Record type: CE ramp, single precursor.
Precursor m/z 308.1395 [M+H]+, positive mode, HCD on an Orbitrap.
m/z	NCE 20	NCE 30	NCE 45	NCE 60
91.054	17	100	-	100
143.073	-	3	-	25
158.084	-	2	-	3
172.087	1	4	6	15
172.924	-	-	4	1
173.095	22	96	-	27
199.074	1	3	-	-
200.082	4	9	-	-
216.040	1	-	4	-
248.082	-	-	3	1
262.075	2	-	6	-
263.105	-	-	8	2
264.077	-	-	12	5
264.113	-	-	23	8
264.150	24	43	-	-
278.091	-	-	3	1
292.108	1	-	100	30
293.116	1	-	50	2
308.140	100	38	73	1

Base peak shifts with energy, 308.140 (C18H18N3O2+) first, then 91.054 (C7H7+) at the top of the ramp.
Major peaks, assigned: 293.116 C17H15N3O2+; 292.108 C17H14N3O2+; 264.150 C17H18N3+; 264.113 C16H14N3O+; 173.095 C10H11N3+; 172.087 C10H10N3+; 143.073 C10H9N+; 91.054 C7H7+. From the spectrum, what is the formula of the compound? C18H17N3O2. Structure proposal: Cc1cc(NNC(=O)OCc2ccccc2)c2ccccc2n1. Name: benzyl 2-(2-methyl-4-quinolinyl)hydrazinecarboxylate.
